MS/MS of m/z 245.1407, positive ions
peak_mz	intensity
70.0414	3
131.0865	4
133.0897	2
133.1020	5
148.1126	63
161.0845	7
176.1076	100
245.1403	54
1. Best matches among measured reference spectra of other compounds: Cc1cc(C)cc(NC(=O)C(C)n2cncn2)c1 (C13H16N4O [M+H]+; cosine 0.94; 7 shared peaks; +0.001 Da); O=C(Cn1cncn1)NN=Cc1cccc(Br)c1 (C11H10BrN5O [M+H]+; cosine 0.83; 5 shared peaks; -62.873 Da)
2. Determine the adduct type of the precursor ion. [M+H]+
3. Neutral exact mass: 244.1324
4. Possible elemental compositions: C5H18ClFN8 (+3.0 ppm), C12H21ClN2O (-3.3 ppm), C13H16N4O (+4.1 ppm), C7H18F2N4O3 (-5.2 ppm), C12H20O5 (+9.6 ppm); 10 CHNOPSFCl formulas within 10 ppm
5. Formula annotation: C13H16N4O
6. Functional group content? amide; benzene ring
7. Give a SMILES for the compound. Cc1ccc(NC(=O)C(C)n2cncn2)cc1C
8. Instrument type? Bruker timsTOF Pro 2
9. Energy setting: 20 eV
10. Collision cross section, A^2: 164.7
